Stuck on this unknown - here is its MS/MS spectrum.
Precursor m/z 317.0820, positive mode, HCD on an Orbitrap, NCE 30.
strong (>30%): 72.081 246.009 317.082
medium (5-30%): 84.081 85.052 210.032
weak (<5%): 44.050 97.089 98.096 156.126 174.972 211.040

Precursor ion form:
[M+H]+
Neutral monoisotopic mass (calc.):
316.0745
Give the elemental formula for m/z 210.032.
C10H9ClNO2+
Best-fit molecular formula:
C14H18Cl2N2O2
From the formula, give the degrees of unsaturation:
6
Annotated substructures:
amide, tertiary amine, benzene ring, pyrrolidine, aryl chloride
Please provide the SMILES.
C1CCCN1CCNC(=O)COc1ccc(Cl)cc1Cl
